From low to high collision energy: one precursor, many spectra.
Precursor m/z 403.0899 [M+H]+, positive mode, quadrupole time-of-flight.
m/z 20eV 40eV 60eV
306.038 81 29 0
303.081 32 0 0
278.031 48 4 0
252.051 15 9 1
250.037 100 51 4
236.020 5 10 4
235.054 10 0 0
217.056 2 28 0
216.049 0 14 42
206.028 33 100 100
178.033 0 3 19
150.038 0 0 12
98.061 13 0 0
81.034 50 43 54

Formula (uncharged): C18H18N4O3S2
SMILES: Cc1nnsc1C(=O)Nc1sc2c(c1C(=O)NCc1ccco1)CCCC2
